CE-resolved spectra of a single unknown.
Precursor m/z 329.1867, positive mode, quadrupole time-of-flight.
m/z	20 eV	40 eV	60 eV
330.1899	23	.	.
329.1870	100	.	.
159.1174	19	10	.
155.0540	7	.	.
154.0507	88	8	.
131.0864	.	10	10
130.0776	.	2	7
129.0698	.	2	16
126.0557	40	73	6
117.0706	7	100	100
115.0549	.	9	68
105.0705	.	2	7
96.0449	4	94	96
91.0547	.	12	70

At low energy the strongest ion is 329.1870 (C19H25N2O3+), but at high energy 117.0706 (C9H9+) outgrows it.
How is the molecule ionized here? [M+H]+. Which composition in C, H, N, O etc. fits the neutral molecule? C19H24N2O3. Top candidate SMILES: Cc1cc(COCC(=O)N2CC(C)(C)CC2c2ccccc2)no1.
